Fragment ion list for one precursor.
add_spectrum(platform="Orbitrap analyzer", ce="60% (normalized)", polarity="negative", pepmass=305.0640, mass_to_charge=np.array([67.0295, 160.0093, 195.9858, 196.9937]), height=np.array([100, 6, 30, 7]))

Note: [M-H]- assumed; M = 305.0640 + 1.0073 = 306.0713 Da.
Elemental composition C14H15ClN4S (+2.2 ppm, RDBE 9), picked from 34 formulas within 5 ppm.
Annotated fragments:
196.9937 C8H6ClN2S-, loss of C6H8N2
195.9858 C8H5ClN2S-, loss of C6H9N2
160.0093 C8H4N2S-, loss of C6H10ClN2
67.0295 C3H3N2-, loss of C11H11ClN2S
Bond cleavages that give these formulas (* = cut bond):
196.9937 *Nc1nc2c(C)cc(Cl)cc2s1
195.9858 *Nc1nc2c(C)cc(Cl)cc2s1
160.0093 *Nc1nc2c(C)cc(*)cc2s1
67.0295 *n1ccnc1
Best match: Cc1cc(Cl)cc2sc(NCCCn3ccnc3)nc12 [C14H15ClN4S]
